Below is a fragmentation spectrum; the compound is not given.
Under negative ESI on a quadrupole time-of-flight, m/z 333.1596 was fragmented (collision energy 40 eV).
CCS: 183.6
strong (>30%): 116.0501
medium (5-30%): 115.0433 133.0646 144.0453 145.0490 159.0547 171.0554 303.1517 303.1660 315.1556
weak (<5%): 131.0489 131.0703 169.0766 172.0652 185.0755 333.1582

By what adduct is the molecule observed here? [M-H]-. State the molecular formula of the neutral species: C21H22N2O2. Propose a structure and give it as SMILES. c1ccc(C(=O)N2CCC(c3ccccc3)C(CO)C2)cc1CC#N.
